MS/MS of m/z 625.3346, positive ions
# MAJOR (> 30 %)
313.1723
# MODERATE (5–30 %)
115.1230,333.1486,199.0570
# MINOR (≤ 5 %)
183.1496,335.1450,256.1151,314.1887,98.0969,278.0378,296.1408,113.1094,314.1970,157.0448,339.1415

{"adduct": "[2M+H]+", "formula": "C16H22F2N2O2", "smiles": "CC1CN(C(=O)CCCOc2ccc(F)cc2F)CC(C)N1", "instrument": "Bruker timsTOF Pro 2", "collision_energy": "stepped 20/40/60 eV", "ccs": "243.4"}
